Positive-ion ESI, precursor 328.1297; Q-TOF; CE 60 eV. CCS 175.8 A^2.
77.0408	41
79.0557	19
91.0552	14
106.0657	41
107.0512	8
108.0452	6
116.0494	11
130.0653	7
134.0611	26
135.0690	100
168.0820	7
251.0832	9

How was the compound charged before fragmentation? [M+H]+. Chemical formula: C17H17N3O4. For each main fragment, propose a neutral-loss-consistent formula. 135.0690 C8H9NO+, 106.0657 C7H8N+, 77.0408 C6H5+. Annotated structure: NC(=O)COc1ccc(NC(=O)c2cc(C3CC3)[nH]c(=O)c2)cc1. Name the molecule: N-[4-(carbamoylmethoxy)phenyl]-6-cyclopropyl-2-oxo-1,2-dihydropyridine-4-carboxamide.
